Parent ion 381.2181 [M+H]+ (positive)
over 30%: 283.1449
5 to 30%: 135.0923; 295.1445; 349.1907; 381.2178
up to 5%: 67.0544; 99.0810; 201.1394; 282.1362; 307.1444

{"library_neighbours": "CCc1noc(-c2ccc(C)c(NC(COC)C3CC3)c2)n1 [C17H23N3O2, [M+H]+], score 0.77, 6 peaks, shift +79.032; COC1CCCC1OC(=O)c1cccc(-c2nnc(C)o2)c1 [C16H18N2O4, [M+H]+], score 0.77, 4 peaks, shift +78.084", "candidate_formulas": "C23H28N2O3 (+2.2 ppm), C23H28F4 (-5.0 ppm), C18H26F2N6O (-7.3 ppm), C20H29F5O (-8.0 ppm); 53 CHNOPSFCl formulas within 10 ppm", "formula": "C23H28N2O3", "fragments": "349.1907 C22H25N2O2+; 295.1445 C18H19N2O2+; 283.1449 C17H19N2O2+; 282.1362 C17H18N2O2+; 201.1394 C13H17N2+; 135.0923 C8H11N2+; 99.0810 C6H11O+; 67.0544 C5H7+", "smiles": "COCC(Nc1ccc2c(c1)N(C(=O)Cc1cccc(OC)c1)CC2)C1CC1", "instrument": "Bruker timsTOF Pro 2", "collision_energy": "20 eV", "ccs": "200.6"}
